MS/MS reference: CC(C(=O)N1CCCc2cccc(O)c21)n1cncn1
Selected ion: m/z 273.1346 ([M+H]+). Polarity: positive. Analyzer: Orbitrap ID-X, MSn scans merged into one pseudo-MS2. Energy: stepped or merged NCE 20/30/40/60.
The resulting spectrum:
High (above 30% of base peak): 70.040 [C2H4N3+], 148.076 [C9H10NO+], 176.107 [C11H14NO+], 204.102 [C12H14NO2+], 273.135 [C14H17N4O2+]
